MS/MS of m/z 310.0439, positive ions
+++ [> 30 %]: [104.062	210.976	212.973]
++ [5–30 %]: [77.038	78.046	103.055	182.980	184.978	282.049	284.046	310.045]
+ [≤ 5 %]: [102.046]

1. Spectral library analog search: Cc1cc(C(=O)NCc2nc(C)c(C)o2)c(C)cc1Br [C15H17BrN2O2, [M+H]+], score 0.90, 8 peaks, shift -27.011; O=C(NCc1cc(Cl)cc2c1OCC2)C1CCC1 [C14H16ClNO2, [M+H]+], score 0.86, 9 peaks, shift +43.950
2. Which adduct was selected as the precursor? [M+H-NH3]+
3. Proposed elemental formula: C14H19BrN2O2
4. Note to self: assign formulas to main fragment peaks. 210.976 C9H8BrO+, 182.980 C8H8Br+, 104.062 C8H8+
5. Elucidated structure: c1(C(=O)NCC(C)(C)C(N)=O)cc(C)c(Br)cc1C
6. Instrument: Bruker timsTOF Pro 2
7. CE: stepped 20/40/60 eV
8. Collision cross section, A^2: 163.3
